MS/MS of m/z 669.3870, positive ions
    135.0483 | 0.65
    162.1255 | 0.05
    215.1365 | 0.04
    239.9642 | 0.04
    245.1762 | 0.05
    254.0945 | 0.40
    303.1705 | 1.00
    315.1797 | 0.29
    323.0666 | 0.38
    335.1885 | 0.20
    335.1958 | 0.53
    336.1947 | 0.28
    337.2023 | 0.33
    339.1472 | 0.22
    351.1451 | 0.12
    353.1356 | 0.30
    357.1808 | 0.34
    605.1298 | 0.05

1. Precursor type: [2M+H]+
2. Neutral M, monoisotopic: 334.1893
3. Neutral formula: C18H26N2O4
4. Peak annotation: 335.1958 C18H27N2O4+; 303.1705 C17H23N2O3+
5. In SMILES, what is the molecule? COc1ccc(C(=O)N2CCCN(C(=O)C(C)(C)OC)CC2)cc1
6. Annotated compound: 2-methoxy-1-[4-(4-methoxybenzoyl)-1,4-diazepan-1-yl]-2-methylpropan-1-one
7. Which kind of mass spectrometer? Bruker timsTOF Pro 2
8. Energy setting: stepped 20/40/60 eV
9. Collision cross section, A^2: 244.3
